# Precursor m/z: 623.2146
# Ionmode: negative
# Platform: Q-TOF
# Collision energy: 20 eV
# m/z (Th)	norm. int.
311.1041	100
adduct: [2M-H]-
neutral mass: 312.1110
formula: C17H16N2O4
fragments: 311.1041 C17H15N2O4-
